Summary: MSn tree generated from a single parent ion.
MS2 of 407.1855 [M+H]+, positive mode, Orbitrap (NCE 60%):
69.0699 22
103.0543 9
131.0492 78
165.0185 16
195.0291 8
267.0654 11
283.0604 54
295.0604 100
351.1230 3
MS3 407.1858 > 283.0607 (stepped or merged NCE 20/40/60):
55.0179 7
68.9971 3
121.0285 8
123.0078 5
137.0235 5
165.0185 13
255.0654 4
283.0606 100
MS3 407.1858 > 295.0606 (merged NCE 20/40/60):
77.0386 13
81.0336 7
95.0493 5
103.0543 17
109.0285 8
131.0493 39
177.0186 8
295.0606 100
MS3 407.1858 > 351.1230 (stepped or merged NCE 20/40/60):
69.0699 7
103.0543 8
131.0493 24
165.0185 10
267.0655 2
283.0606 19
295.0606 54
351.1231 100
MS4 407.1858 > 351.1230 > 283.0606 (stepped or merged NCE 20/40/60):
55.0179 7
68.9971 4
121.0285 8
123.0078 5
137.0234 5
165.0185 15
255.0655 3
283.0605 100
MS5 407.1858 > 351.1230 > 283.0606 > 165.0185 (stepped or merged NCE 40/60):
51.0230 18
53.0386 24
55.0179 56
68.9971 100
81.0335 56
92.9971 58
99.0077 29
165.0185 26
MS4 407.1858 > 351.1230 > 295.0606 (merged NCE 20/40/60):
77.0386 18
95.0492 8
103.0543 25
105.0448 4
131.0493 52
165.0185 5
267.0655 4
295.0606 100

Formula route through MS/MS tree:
C25H27O5+ -(C9H16)-> C16H11O5+
C25H27O5+ -(C8H16)-> C17H11O5+
C25H27O5+ -(C4H8)-> C21H19O5+ -(C5H8)-> C16H11O5+
C25H27O5+ -(C4H8)-> C21H19O5+ -(C4H8)-> C17H11O5+
Formula	C25H26O5
Smiles	c1c(-c2coc3c(CC=C(C)C)c(O)cc(O)c3c2=O)ccc(O)c1CC=C(C)C
Name	isolupalbigenin
Main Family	Fabaceae
